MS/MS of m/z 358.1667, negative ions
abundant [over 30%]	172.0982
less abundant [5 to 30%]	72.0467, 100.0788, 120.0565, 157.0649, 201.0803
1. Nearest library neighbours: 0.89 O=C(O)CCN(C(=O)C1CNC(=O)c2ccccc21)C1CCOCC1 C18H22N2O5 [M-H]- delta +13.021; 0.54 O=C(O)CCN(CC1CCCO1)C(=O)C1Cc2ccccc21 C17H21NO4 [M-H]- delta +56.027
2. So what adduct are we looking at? [M-H]-
3. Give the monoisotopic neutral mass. 359.1733
4. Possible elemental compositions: C20H25NO5 (+2.0 ppm), C21H26FNOS (+5.7 ppm), C13H30FN3O3S2 (+7.6 ppm); 53 CHNOPSFCl formulas within 10 ppm
5. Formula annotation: C20H25NO5
6. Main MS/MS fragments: 201.0803 C12H11NO2-; 172.0982 C8H14NO3-; 157.0649 C11H9O-; 100.0788 C5H10NO-; 72.0467 C3H6NO-
7. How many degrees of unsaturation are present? 9
8. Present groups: carboxylic acid, amide, benzene ring, furan
9. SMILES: Cc1cc2occ(CC(=O)N(CCC(=O)O)C3CCOCC3)c2cc1C
10. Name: 3-[2-(5,6-dimethyl-1-benzofuran-3-yl)-N-(oxan-4-yl)acetamido]propanoic acid
11. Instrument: Bruker timsTOF Pro 2
12. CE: 60 eV
13. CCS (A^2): 194.6
